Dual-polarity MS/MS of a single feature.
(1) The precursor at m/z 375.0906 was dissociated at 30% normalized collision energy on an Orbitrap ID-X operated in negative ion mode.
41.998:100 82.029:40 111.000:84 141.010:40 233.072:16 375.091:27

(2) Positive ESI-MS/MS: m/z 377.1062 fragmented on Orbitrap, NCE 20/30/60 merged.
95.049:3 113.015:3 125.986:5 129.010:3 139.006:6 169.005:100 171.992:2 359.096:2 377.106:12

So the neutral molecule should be 376.0979 from 375.0906 as [M-H]-; 376.0989 from 377.1062 as [M+H]+.
1. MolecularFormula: C19H18ClFN2O3
2. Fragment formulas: from the [M-H]- precursor, 82.029 C4H4NO-; 41.998 CNO-
3. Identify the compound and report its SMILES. COc1ccc(Cl)cc1C(=O)NCC1CC(=O)N(c2ccc(F)cc2)C1
